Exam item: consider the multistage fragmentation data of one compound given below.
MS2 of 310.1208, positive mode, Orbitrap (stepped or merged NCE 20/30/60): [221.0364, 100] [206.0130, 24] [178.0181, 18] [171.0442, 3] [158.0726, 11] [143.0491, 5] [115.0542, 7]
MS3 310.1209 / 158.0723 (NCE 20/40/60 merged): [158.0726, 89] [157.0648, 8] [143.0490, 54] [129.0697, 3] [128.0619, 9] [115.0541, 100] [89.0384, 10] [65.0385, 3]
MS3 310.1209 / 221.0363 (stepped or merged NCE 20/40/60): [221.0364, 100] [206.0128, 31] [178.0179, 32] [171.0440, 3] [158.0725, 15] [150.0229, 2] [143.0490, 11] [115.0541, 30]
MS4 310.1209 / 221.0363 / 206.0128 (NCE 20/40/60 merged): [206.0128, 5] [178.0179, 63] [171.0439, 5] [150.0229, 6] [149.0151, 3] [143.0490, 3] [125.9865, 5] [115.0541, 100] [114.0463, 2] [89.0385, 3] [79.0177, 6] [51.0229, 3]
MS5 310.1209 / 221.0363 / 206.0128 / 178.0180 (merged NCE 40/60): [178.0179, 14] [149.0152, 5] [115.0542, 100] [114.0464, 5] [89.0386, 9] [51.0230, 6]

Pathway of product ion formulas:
C16H21ClNO3+, minus C4H11NO gives C12H10ClO2+, minus CH3 gives C11H7ClO2+, minus CO gives C10H7ClO+
- Which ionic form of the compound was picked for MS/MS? [M+H]+
- Which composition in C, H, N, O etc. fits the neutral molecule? C16H20ClNO3
- Structure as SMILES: CCC(CO)NCc1ccc(-c2ccc(OC)c(Cl)c2)o1
